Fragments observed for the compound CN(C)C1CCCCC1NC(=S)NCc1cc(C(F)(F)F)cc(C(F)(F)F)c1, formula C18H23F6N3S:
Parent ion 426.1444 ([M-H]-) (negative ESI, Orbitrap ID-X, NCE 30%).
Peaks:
>30%: 266.0275,426.1438 [C18H22F6N3S-]. 5-30%: 242.0401 [C9H6F6N-],392.1558. <5%: 45.9752.
